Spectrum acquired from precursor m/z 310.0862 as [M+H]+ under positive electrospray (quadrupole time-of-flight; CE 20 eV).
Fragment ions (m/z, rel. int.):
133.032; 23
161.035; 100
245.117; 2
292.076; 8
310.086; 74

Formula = C13H15N3O4S
Name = N-[(1,1-dioxo-1lambda6-thiolan-3-yl)methyl]-5-(furan-2-yl)-1H-pyrazole-3-carboxamide
Smiles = O=C(NCC1CCS(=O)(=O)C1)c1cc(-c2ccco2)[nH]n1
